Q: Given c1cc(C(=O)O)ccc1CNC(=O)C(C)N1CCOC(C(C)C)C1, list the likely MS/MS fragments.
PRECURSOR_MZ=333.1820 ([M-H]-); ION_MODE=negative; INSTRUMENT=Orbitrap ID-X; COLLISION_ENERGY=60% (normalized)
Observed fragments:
strong (>30%): 41.998 [CNO-] 70.029 [C3H4NO-] 71.050 [C4H7O-] 84.045 [C4H6NO-] 127.087 [C6H11N2O-] 138.092 [C8H12NO-] 181.134 [C10H17N2O-] 199.145 [C10H19N2O2-]
